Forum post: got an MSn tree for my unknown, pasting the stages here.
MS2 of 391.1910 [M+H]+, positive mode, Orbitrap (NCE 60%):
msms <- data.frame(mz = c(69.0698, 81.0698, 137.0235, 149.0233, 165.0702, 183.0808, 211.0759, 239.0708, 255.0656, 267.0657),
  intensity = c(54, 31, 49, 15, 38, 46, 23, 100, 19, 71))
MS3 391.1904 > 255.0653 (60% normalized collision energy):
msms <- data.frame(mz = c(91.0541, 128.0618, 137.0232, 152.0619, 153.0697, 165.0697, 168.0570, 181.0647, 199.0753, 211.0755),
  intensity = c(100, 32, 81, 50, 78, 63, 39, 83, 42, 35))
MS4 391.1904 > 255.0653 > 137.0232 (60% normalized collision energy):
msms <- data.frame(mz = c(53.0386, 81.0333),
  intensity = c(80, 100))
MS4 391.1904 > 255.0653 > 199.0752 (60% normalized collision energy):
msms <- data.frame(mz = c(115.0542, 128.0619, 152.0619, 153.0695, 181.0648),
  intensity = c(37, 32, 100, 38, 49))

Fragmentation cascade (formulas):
C25H27O4+ -(C10H16)-> C15H11O4+ -(C2O2)-> C13H11O2+
formula: C25H26O4
class: Phenylpropanoids and polyketides > Isoflavonoids > Isoflav-2-enes
np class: Shikimates and Phenylpropanoids > Isoflavonoids > Isoflavones
smiles: CC(C)=CCCC(C)=CCc1cc(-c2coc3cc(O)ccc3c2=O)ccc1O
name: Corylifol A
main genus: Cullen
